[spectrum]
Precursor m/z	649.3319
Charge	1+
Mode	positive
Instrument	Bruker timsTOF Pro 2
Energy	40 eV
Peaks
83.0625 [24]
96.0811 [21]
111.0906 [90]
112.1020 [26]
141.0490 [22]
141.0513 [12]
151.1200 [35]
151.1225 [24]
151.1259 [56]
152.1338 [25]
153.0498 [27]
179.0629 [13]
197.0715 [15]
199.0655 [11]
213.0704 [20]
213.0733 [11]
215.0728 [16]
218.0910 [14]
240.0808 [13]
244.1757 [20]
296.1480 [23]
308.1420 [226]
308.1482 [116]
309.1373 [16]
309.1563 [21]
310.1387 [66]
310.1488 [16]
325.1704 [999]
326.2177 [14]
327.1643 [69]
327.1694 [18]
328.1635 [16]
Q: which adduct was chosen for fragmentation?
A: [2M+H]+
Q: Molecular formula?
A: C15H24N4O2S
Q: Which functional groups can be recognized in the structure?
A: primary amine, sulfonamide, pyrrolidine, pyrazole
Q: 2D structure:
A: Cn1cc(S(=O)(=O)N2CC3CCC3(N)C2)c(C2CCCC2)n1
